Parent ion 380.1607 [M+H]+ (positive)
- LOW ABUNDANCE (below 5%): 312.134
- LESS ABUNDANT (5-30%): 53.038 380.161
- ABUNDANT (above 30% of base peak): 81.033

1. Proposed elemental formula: C21H21N3O4
2. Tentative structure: COc1ccccc1OCC(=O)Nc1c(C#N)c(C)c(C)n1Cc1ccco1
3. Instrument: Orbitrap ID-X
4. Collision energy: NCE 15/20/60 merged
